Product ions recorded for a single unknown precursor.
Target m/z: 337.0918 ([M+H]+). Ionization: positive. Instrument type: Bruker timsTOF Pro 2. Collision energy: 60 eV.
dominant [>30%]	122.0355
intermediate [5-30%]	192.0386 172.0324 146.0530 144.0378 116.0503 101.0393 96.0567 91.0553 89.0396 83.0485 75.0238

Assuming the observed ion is [M+H]+, M is 337.0918 - 1.0073 = 336.0845 Da.
95 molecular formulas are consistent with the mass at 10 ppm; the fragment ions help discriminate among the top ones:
C12H12F4N4O3 -0.1 ppm, 100%
C10H9FN10O3 +0.6 ppm, 100%
C11H13N8O3P -0.9 ppm, 100%
C8H11F3N10S +1.3 ppm, 100%
C15H11F3N4O2 +3.3 ppm, 100%
C12H12F4N4O3 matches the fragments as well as C15H11F3N4O2; still, the formula is C15H11F3N4O2 (+3.3 ppm, RDBE 11).
Proposed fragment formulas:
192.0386 C6H5F3N3O+, loss of C9H7NO
146.0530 C5H6F2N3+, loss of C10H6FNO2
These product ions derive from C#Cc1cccc(NC(=O)C(=O)Nc2ccn(CC(F)(F)F)n2)c1, molecular formula C15H11F3N4O2.
